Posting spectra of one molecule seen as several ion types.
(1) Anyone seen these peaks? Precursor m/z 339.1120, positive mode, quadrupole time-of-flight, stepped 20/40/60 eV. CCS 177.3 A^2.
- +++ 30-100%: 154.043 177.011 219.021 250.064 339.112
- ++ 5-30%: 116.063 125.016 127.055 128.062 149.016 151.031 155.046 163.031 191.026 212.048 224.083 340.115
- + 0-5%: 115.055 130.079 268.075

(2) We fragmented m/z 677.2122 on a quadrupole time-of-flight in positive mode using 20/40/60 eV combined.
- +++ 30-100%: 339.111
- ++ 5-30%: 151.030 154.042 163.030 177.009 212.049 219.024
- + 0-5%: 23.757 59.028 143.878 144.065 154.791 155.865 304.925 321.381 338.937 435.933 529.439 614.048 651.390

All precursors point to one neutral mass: 338.1047 from 339.1120 as [M+H]+; 338.1025 from 677.2122 as [2M+H]+.
Formula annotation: C16H19ClN2O4
What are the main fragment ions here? from the [M+H]+ precursor, 250.064 C13H13ClNO2+; 219.021 C12H8ClO2+; 212.048 C10H11ClNO2+; 177.011 C10H6ClO+; 154.043 C8H9ClN+
Tentative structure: CN(CC(=O)O)C(=O)C1CCC(=O)N(C)C1c1cccc(Cl)c1
What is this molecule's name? 2-{1-[2-(3-chlorophenyl)-1-methyl-6-oxopiperidin-3-yl]-N-methylformamido}acetic acid
